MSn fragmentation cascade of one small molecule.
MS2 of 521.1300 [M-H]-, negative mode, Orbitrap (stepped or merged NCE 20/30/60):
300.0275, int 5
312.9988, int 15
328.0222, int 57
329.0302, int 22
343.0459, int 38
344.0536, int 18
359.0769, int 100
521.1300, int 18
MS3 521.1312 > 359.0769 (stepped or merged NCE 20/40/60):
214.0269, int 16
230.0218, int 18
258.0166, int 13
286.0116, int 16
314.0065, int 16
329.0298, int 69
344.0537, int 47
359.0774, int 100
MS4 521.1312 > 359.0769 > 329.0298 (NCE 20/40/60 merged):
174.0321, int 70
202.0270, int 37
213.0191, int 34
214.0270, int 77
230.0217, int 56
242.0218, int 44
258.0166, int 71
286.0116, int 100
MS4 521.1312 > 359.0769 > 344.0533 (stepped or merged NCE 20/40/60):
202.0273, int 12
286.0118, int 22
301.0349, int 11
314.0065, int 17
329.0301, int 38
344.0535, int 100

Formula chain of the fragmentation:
C24H25O13- -(C6H10O5)-> C18H15O8- -(C2H6)-> C16H9O8-
C24H25O13- -(C6H10O5)-> C18H15O8- -(CH3)-> C17H12O8-
Q: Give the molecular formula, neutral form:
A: C24H26O13
Q: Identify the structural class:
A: Phenylpropanoids and polyketides > Isoflavonoids
Q: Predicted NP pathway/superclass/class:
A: Shikimates and Phenylpropanoids > Isoflavonoids
Q: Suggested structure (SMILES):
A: c1(OC2OC(CO)C(O)C(O)C2O)cc2occ(-c3cc(O)c(OC)c(OC)c3)c(=O)c2c(O)c1OC
Q: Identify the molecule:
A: Iridin
